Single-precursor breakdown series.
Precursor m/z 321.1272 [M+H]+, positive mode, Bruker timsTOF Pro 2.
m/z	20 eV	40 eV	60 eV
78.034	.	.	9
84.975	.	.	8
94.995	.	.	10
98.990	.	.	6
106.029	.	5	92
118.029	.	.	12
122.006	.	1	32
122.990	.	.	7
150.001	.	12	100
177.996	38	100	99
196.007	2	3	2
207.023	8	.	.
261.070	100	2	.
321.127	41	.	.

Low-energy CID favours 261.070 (C13H13N2O2S+), whereas high-energy CID favours 150.001 (C7H4NOS+).
Proposed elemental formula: C16H20N2O3S. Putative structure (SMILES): CCCOC1CCCN(C(=O)c2csc(-c3ccoc3)n2)C1. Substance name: 1-[2-(furan-3-yl)-1,3-thiazole-4-carbonyl]-3-propoxypiperidine.
